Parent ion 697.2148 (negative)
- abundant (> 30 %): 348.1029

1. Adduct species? [2M-H]-
2. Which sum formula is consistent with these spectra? C16H19N3O4S
3. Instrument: Bruker timsTOF Pro 2
4. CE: 20 eV
5. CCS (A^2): 243.5
